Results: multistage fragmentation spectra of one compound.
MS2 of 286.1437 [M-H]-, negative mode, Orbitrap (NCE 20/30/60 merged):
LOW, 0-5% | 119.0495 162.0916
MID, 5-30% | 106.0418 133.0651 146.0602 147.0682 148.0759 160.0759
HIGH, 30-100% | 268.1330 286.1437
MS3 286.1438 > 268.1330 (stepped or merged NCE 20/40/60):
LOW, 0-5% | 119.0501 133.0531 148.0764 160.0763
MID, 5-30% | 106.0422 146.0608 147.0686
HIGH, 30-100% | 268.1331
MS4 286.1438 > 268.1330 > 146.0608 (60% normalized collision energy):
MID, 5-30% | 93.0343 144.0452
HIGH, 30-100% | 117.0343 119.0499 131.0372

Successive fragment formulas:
C17H20NO3- -(H2O)-> C17H18NO2- -(C8H10O)-> C9H8NO-
formula: C17H21NO3
class: Phenethylamines
smiles: CC(NCCc1ccc(O)cc1)C(O)c1ccc(O)cc1
name: ritodrine
